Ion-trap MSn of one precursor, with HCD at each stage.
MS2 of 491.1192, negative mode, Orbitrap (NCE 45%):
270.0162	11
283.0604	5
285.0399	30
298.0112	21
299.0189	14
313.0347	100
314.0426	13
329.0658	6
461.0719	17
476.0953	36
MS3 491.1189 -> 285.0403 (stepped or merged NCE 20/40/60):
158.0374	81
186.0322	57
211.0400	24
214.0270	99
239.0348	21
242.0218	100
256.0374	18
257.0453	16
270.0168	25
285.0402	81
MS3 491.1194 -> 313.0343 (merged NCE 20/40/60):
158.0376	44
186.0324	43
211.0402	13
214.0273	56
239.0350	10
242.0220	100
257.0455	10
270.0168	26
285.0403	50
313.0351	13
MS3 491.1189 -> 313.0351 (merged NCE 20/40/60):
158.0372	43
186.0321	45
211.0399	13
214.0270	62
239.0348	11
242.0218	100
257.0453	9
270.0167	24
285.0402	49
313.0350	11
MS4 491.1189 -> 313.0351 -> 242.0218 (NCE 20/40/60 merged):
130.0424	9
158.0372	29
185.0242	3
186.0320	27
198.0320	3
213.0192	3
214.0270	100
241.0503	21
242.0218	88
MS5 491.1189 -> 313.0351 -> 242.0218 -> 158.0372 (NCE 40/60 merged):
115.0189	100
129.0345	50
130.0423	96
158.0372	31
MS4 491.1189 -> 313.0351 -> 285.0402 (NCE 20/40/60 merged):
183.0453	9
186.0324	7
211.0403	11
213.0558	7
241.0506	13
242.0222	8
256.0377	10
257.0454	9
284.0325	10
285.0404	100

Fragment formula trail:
C23H23O12- -(C8H14O6)-> C15H9O6-
C23H23O12- -(C7H14O5)-> C16H9O7- -(CO)-> C15H9O6-
1. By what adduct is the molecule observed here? [M-H]-
2. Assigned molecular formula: C23H24O12
3. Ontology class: Benzenoids > Anthracenes
4. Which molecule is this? 3-(beta-D-Glucopyranosyloxy)-1,7-dihydroxy-2,8-dimethoxy-6-methyl-9,10-anthracenedione
5. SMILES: O=C1c2cc(OC3OC(CO)C(O)C(O)C3O)c(OC)c(O)c2C(=O)c2c1cc(C)c(O)c2OC
6. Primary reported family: Fabaceae
